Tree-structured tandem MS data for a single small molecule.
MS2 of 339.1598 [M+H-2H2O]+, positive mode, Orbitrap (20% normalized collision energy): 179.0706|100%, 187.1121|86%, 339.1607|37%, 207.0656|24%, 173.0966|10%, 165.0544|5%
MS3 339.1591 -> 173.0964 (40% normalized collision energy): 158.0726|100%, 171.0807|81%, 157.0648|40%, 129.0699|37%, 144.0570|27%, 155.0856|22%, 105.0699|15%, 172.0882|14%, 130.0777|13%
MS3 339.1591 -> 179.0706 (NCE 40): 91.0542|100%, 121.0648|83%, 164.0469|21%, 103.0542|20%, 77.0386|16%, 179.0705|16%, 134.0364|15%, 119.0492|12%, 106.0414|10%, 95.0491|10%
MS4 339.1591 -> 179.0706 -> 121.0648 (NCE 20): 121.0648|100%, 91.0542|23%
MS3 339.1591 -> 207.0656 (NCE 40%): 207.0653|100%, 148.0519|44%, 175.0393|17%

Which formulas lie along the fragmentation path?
C21H23O4+ -(C9H10O3)-> C12H13O+
C21H23O4+ -(C11H12O)-> C10H11O3+ -(C2H2O2)-> C8H9O+
formula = C21H26O6
class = Stilbenes
smiles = C(Oc1ccc(CCc2cc(OC)c3c(c2)OCO3)cc1)C(O)C(C)(C)O
